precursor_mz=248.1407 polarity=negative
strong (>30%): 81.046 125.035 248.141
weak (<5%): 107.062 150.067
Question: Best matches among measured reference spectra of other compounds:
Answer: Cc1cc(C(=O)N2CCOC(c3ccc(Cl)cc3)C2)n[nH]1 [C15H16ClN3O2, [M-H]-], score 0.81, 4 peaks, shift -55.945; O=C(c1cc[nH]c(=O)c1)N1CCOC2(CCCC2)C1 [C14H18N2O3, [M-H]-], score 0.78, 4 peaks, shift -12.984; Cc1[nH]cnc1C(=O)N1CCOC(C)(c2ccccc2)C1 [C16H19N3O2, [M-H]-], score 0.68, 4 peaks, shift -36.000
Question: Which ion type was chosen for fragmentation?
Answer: [M-H]-
Question: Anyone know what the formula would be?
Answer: C13H19N3O2
Question: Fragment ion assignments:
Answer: 150.067 C7H8N3O-, 81.046 C4H5N2-
Question: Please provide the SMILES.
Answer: Cc1cc(C(=O)N2CCOC3CCCCC32)[nH]n1
Question: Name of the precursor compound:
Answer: 4-(3-methyl-1H-pyrazole-5-carbonyl)-octahydro-2H-1,4-benzoxazine
Question: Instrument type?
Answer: Bruker timsTOF Pro 2
Question: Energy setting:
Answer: 20/40/60 eV combined
Question: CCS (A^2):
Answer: 162.3
